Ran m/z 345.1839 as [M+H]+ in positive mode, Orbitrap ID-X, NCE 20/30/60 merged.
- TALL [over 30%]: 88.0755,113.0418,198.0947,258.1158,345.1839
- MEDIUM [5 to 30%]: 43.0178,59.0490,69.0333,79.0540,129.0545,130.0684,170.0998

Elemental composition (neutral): C16H28N2O4S. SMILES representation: CC(=O)OC(C)(C)C(=O)NCC1(N2CCOCC2)CCSCC1.
